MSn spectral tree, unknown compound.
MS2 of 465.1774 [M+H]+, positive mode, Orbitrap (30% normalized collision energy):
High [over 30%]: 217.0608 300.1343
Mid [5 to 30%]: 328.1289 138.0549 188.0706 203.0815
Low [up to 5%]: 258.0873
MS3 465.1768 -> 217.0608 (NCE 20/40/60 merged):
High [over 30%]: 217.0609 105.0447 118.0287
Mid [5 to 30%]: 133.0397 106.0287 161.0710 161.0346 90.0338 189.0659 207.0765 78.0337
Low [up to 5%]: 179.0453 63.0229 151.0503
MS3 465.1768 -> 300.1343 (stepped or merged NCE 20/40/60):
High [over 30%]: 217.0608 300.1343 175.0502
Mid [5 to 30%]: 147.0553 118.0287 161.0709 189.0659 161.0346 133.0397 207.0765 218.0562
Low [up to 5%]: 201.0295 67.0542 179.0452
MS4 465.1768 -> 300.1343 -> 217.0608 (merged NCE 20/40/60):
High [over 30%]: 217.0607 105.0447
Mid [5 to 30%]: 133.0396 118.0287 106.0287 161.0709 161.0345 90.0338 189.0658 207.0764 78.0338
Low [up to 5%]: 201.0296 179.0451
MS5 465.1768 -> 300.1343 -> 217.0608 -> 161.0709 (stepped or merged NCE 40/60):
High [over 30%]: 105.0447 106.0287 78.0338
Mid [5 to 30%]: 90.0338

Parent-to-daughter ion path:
C24H25N4O6+ -(C13H16N2O3)-> C11H9N2O3+
C24H25N4O6+ -(C8H7NO3)-> C16H18N3O3+ -(C5H9N)-> C11H9N2O3+ -(C2O2)-> C9H9N2O+
1. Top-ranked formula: C24H24N4O6
2. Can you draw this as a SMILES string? CCn1c(=O)[nH]c2cc(C(=O)N3CCC(C(=O)Nc4ccc5c(c4)OCO5)CC3)ccc2c1=O
